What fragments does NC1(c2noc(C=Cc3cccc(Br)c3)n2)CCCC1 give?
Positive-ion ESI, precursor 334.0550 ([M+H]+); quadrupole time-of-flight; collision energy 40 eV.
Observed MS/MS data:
82.0669 ... 29 "C5H8N+"
84.0817 ... 8 "C5H10N+"
180.9642 ... 11 "C8H6Br+"
182.9649 ... 24
208.9595 ... 100
CCS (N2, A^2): 203.8
